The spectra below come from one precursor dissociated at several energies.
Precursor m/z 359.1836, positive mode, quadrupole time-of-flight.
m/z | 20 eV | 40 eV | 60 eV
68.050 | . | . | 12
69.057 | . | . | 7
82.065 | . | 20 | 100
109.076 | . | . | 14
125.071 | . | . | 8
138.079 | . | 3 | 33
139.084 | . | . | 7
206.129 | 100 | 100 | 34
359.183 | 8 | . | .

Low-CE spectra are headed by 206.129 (C11H16N3O+); high-CE spectra are headed by 82.065 (C5H8N+).
What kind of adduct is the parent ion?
[M+H]+
Fragmentation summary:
206.129 C11H16N3O+, 109.076 C6H9N2+, 82.065 C5H8N+, 68.050 C4H6N+
What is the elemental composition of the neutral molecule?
C17H22N6O3
Can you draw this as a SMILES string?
CCc1cc(O)nc(CN2CCCC2c2nc(C(=O)NC3CC3)no2)n1
